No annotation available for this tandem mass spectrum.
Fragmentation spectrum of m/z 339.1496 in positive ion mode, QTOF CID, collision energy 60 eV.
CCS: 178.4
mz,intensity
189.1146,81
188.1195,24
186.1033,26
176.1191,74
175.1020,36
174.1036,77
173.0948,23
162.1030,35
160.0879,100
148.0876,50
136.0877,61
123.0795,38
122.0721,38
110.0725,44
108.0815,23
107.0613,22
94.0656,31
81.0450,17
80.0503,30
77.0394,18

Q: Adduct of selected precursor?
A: [M+H]+
Q: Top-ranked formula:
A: C15H22N4O3S
Q: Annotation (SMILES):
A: O=S(=O)(C1COC1)N1CC(c2nc(C3CC3)n[nH]2)C(C2CC2)C1
Q: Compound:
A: 3-cyclopropyl-5-[(3R,4R)-4-cyclopropyl-1-(oxetane-3-sulfonyl)pyrrolidin-3-yl]-1H-1,2,4-triazole
